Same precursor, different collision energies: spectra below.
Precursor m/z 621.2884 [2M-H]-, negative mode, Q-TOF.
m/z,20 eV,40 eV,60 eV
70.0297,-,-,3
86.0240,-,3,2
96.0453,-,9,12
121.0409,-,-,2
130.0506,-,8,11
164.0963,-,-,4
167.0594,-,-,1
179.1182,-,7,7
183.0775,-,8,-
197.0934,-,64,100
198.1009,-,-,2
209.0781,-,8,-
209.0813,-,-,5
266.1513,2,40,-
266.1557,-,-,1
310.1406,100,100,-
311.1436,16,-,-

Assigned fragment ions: 310.1406 C14H20N3O5-; 266.1513 C13H20N3O3-; 130.0506 C5H8NO3-; 96.0453 C5H6NO-. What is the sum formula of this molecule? C14H21N3O5. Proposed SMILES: CC(C)(C)c1noc(CCC(=O)N2CCOCC2C(=O)O)n1.
